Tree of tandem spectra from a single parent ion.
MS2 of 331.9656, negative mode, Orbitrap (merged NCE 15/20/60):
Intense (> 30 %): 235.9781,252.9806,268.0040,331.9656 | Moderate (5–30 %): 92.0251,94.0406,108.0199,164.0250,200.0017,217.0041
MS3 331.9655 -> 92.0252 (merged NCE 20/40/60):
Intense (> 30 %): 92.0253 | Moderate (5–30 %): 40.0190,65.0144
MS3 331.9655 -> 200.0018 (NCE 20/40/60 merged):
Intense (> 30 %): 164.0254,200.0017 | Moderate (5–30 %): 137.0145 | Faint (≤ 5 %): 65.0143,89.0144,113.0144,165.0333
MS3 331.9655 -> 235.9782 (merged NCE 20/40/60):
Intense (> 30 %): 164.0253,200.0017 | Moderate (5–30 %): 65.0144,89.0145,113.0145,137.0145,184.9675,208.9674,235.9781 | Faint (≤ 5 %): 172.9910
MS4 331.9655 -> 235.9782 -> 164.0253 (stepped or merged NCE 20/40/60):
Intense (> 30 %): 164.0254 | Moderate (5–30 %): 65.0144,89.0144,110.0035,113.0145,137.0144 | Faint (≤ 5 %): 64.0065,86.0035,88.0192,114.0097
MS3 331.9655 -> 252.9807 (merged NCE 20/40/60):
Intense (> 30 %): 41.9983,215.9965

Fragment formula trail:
C11H8Cl2N3O3S- -(C7H6Cl2O3S)-> C4H2N3-
What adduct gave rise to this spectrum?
[M-H]-
Which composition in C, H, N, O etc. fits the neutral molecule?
C11H9Cl2N3O3S
SMILES:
COc1nccnc1NS(=O)(=O)c1cccc(Cl)c1Cl
